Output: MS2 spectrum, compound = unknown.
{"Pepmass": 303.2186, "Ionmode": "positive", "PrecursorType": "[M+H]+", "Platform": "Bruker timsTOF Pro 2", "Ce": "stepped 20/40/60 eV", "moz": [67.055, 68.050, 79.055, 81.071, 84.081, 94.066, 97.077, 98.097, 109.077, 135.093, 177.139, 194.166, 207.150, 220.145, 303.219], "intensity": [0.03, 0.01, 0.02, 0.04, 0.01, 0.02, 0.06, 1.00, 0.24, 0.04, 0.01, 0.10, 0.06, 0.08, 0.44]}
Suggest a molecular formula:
C17H26N4O
What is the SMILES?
Cc1n[nH]c(C)c1C1CCCCCN1C(=O)NC1CC=CC1
